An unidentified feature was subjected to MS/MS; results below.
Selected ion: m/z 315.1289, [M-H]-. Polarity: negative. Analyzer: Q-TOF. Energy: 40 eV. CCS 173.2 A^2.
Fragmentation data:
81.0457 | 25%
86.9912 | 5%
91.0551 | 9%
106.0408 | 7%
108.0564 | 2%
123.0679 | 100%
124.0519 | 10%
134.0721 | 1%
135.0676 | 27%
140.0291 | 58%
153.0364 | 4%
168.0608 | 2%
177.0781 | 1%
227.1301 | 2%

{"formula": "C16H20N4OS", "groups": "amide, thioether, benzene ring, pyrimidine", "smiles": "Cc1cc(N)nc(SC(C)C(=O)NCCc2ccccc2)n1"}
